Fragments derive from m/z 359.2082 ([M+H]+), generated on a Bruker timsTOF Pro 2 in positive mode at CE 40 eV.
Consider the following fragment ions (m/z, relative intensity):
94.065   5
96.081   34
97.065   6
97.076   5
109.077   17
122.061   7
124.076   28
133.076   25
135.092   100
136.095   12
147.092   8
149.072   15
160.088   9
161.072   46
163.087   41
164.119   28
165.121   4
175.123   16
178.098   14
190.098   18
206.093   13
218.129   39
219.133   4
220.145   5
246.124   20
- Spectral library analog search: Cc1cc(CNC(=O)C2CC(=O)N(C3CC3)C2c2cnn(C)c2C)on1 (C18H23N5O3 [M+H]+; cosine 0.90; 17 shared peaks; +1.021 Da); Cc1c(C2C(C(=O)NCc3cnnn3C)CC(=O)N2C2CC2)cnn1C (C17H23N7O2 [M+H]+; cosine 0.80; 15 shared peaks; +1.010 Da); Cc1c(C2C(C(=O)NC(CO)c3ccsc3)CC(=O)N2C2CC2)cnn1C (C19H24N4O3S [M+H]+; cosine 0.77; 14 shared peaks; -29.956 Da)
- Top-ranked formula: C19H26N4O3
- SMILES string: Cc1c(C2C(C(=O)NCC3=CCCOC3)CC(=O)N2C2CC2)cnn1C
